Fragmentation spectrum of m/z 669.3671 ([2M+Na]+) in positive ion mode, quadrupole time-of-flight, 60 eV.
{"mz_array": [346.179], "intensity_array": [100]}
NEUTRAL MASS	323.1885
FORMULA	C21H25NO2
